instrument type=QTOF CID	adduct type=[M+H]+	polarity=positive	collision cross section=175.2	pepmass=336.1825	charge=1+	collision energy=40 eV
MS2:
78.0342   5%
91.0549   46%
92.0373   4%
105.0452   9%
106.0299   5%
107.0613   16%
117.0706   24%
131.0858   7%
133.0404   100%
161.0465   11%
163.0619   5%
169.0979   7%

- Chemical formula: C19H21N5O
- Suggested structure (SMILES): C(=O)(c1cnc2c(c1)nnn2C)N1CCCC1CCc1ccccc1
